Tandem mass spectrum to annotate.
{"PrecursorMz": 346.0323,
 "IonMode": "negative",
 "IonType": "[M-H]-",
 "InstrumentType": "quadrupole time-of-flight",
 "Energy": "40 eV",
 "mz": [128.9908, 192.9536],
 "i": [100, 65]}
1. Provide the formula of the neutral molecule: C14H15ClFNO4S
2. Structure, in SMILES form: O=C(O)C1C2CCCC2CN1S(=O)(=O)c1ccc(F)cc1Cl
